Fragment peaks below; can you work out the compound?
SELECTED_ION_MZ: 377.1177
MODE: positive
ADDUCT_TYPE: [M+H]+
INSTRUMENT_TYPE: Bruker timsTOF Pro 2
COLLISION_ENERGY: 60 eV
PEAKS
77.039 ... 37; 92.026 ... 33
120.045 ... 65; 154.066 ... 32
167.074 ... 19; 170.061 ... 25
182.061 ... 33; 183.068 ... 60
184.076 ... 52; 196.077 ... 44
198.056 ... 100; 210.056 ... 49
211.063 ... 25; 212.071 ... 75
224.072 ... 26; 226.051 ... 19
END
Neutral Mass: 376.1093
Precursor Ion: C18H21N2O5S+
Fragments: 120.045 C7H6NO+, 92.026 C6H4O+, 77.039 C6H5+
Diagnostic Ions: 77.039 = phenyl
Formula: C18H20N2O5S
Rdbe: 10
Groups: amide; methoxy; aniline nitrogen; sulfonamide; benzene ring
Smiles: C=CCNC(=O)c1ccccc1NS(=O)(=O)c1cc(OC)ccc1OC
